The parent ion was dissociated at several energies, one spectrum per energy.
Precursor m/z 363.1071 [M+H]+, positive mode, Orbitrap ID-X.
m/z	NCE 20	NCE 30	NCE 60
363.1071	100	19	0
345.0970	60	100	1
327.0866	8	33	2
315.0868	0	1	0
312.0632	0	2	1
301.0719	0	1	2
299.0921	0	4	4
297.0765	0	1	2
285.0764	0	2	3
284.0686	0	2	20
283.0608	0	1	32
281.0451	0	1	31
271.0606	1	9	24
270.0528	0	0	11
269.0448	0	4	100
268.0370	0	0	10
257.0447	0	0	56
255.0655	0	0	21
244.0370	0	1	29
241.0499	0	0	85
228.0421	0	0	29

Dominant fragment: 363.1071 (C18H19O8+) at low energy, 269.0448 (C15H9O5+) at high energy.
FRAGMENTS: 345.0970 C18H17O7+; 327.0866 C18H15O6+; 284.0686 C16H12O5+; 283.0608 C16H11O5+; 281.0451 C16H9O5+; 271.0606 C15H11O5+; 270.0528 C15H10O5+; 269.0448 C15H9O5+
FORMULA: C18H18O8
CLASS: Organoheterocyclic compounds > Benzopyrans > 1-benzopyrans
NP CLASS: Polyketides > Xanthones > Methyl xanthones
SMILES: COc1cc(O)c(C(CO)C(O)CO)c2oc3cccc(O)c3c(=O)c12
NAME: Secosterigmatocystin
